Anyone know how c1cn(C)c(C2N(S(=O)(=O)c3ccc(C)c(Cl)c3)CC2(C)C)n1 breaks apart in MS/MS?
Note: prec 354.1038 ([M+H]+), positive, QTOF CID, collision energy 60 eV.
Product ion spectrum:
mass_to_charge:137.108, y:100.0, label:C8H13N2+
mass_to_charge:125.016, y:25.6
mass_to_charge:122.084, y:12.2, label:C7H10N2+
mass_to_charge:107.061, y:6.5
mass_to_charge:121.077, y:5.2, label:C7H9N2+
mass_to_charge:89.039, y:4.8, label:C7H5+
mass_to_charge:83.061, y:4.5, label:C4H7N2+
mass_to_charge:95.062, y:3.7
mass_to_charge:94.066, y:2.8
mass_to_charge:99.000, y:2.5
mass_to_charge:96.069, y:2.5, label:C5H8N2+
